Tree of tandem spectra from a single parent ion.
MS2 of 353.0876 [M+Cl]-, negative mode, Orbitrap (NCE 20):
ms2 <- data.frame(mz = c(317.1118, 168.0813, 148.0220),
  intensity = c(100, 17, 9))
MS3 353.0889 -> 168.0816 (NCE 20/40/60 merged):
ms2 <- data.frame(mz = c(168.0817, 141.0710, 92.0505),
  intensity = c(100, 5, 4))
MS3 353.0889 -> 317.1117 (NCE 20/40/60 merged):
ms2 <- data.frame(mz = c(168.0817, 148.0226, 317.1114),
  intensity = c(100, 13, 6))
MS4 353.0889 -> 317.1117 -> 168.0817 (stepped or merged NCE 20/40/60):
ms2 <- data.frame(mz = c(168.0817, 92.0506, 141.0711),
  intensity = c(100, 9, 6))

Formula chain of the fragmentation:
C20H18ClN2S- -(C8H8ClNS)-> C12H10N-
C20H18ClN2S- -(ClH)-> C20H17N2S- -(C8H7NS)-> C12H10N-
State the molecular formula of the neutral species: C20H18N2S
Translate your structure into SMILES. S=C(NCc1ccccc1)Nc1ccc(-c2ccccc2)cc1
